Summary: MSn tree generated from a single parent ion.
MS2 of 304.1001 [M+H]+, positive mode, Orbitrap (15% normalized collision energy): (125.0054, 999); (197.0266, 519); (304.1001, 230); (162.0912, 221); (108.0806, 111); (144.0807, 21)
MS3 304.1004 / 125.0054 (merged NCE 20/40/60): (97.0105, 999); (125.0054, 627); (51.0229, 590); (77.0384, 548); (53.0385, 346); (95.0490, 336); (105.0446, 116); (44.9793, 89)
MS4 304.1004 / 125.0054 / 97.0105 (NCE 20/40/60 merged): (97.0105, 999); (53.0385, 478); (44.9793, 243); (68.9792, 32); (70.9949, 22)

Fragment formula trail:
C16H18NO3S+, minus C10H13NO2 gives C6H5OS+, minus CO gives C5H5S+
Formula: C16H17NO3S
Smiles: Cc1ccccc1NC(=O)CCS(=O)(=O)c1ccccc1
